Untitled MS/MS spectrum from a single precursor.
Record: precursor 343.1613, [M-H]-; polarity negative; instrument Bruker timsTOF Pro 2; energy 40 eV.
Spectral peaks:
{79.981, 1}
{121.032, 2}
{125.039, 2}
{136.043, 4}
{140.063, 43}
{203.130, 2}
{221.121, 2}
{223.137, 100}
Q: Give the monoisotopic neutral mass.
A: 344.1682
Q: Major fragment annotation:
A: 223.137 C11H16FN4-, 140.063 C6H7FN3-, 136.043 C4H10NO2S-
Q: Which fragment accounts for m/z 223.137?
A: C11H16FN4-
Q: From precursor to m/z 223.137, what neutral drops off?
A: C4H8O2S
Q: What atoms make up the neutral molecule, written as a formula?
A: C15H25FN4O2S
Q: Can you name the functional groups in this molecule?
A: sulfonamide; pyrrolidine; pyrimidine; aryl fluoride
Q: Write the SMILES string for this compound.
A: CCCCS(=O)(=O)N1CCC(CNc2ncnc(CC)c2F)C1
